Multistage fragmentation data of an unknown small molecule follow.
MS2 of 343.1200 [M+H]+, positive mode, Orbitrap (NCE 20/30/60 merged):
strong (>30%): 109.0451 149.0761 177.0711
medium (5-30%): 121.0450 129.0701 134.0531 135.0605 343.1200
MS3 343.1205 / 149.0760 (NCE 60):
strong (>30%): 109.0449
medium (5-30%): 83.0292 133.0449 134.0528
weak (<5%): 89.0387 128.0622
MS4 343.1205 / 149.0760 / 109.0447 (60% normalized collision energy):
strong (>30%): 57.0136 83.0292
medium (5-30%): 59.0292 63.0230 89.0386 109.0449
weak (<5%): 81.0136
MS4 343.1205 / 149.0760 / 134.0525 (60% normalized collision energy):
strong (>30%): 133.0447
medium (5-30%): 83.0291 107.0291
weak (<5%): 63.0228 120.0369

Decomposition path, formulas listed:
C17H16FN4O3+, minus C7H6N4O3 gives C10H10F+, minus C3H4 gives C7H6F+
C17H16FN4O3+, minus C7H6N4O3 gives C10H10F+, minus CH3 gives C9H7F+
FORMULA: C17H15FN4O3
SMILES: Cn1cc(-c2noc(C3(Cc4ccc(F)cc4)CC3)n2)c(=O)[nH]c1=O
